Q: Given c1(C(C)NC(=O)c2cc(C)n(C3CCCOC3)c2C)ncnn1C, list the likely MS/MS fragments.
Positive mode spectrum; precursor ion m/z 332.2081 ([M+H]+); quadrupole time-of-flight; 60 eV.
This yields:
• [67.055, 0.04] C5H7+
• [85.065, 0.07] C5H9O+
• [94.065, 0.09] C6H8N+
• [122.060, 1.00] C7H8NO+
• [206.118, 0.12] C12H16NO2+
Ion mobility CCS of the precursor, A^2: 187.2
